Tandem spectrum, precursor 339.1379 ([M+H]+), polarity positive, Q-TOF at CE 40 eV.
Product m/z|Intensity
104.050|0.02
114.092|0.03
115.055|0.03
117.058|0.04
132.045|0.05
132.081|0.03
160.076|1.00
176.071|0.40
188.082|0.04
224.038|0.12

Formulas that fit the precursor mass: C16H22N2O4S (+1.8 ppm), C19H19ClN4 (+2.4 ppm), C11H17F3N6O3 (-2.4 ppm); 66 CHNOPSFCl formulas within 10 ppm. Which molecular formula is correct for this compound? C16H22N2O4S. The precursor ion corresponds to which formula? C16H23N2O4S+. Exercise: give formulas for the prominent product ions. 224.038 C10H10NO3S+, 160.076 C10H10NO+, 132.081 C9H10N+, 132.045 C8H6NO+, 117.058 C8H7N+. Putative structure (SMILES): O=C1CCCN1c1ccc(S(=O)(=O)N2CCCC(CO)C2)cc1.
